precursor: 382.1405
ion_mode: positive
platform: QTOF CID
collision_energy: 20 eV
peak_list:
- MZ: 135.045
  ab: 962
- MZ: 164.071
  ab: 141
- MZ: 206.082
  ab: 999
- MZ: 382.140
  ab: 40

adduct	[M+H]+
candidate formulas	C21H15N7O (-1.5 ppm), C20H19N3O5 (+2.0 ppm), C15H25F2N3O2S2 (-6.3 ppm), C20H22ClF2NO2 (+6.6 ppm); 114 CHNOPSFCl formulas within 10 ppm
formula	C20H19N3O5
fragments	206.082 C11H12NO3+, 164.071 C9H10NO2+, 135.045 C8H7O2+
diagnostic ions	135.045 = methylenedioxybenzyl or methoxybenzoyl
name	3-[(2-methoxyphenyl)formamido]-N-(2-methyl-1,3-dioxo-2,3-dihydro-1H-isoindol-5-yl)propanamide
smiles	O=C1c2ccc(NC(=O)CCNC(=O)c3ccccc3OC)cc2C(=O)N1C
